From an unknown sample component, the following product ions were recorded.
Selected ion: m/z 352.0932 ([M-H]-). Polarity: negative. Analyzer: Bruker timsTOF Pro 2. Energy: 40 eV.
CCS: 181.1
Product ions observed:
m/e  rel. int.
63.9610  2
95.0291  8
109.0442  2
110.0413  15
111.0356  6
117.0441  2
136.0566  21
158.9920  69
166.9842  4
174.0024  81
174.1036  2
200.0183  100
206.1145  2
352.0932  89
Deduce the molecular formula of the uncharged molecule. C16H17F2N3O2S. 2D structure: O=S(=O)(NC1CCN(c2ncccc2F)CC1)c1ccc(F)cc1.
